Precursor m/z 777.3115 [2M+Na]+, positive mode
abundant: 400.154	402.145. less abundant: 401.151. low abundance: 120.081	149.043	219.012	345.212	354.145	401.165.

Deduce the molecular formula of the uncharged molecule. C18H24ClN5O2. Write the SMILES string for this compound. C1CN(C(=O)C2CCCN(C(=O)C3CC3)C2)CCN1c1ncncc1Cl. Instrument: Bruker timsTOF Pro 2. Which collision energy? 60 eV. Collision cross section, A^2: 266.1.
